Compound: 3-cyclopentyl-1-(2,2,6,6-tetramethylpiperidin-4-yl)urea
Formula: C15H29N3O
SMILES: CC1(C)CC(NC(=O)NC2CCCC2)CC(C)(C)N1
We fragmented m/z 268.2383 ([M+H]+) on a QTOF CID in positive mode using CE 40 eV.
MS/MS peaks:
<peaks>
79.054 [3] = C6H7+
81.070 [21] = C6H9+
84.081 [100] = C5H10N+
95.086 [6] = C7H11+
123.117 [33] = C9H15+
129.103 [8] = C6H13N2O+
140.144 [5] = C9H18N+
183.149 [3] = C10H19N2O+
</peaks>
Collision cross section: 167.4
